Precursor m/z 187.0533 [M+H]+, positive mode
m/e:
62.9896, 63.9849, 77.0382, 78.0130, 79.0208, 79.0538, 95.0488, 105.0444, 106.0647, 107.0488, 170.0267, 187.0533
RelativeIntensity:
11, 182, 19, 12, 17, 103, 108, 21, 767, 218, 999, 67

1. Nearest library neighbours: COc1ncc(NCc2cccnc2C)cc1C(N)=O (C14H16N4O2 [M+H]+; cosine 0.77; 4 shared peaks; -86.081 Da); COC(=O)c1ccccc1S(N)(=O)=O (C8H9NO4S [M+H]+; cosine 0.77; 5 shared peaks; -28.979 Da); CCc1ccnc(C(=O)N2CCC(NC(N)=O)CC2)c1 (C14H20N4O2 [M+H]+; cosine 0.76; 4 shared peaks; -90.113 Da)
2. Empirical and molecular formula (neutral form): C7H10N2O2S
3. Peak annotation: 170.0267 C7H8NO2S+; 106.0647 C7H8N+; 79.0538 C6H7+; 63.9849 H2NOS+
4. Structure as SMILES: NCc1ccc(S(N)(=O)=O)cc1
5. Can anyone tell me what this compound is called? mafenide
6. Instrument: Orbitrap ID-X
7. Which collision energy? NCE 15/20/60 merged
